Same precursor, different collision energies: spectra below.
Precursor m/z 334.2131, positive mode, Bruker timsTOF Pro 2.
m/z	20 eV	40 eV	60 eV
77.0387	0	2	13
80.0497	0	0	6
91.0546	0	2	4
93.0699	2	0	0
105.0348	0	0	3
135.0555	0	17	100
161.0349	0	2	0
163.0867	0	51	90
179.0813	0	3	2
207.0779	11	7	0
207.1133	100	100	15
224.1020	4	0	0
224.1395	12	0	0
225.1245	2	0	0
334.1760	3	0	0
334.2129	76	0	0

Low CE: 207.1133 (C11H15N2O2+) most intense. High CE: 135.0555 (C7H7N2O+) most intense.
1. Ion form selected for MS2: [M+H]+
2. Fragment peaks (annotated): 224.1395 C11H18N3O2+, 207.1133 C11H15N2O2+, 163.0867 C9H11N2O+, 135.0555 C7H7N2O+, 77.0387 C6H5+
3. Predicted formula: C18H27N3O3
4. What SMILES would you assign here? N(C(=O)c1nn(CC)c2c1CC(C)OC2C)C1CC2(CC(O)C2)C1
